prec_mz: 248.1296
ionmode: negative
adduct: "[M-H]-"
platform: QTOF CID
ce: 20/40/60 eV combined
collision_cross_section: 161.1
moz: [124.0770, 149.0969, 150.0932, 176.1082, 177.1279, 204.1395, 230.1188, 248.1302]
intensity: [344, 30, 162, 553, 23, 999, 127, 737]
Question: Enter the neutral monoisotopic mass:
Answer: 249.1365
Question: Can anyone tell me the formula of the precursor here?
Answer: C14H18NO3-
Question: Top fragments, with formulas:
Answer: 204.1395 C13H18NO-, 176.1082 C11H14NO-, 124.0770 C7H10NO-
Question: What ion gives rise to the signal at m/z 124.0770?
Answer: C7H10NO-
Question: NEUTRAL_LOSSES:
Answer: CO2 (carbon dioxide) to 204.1395
Question: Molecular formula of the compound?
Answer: C14H19NO3
Question: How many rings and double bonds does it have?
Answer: 6
Question: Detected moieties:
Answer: carboxylic acid; amide
Question: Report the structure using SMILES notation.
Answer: O=C(O)C1CC1C1CC1NC(=O)C12CCCC1C2
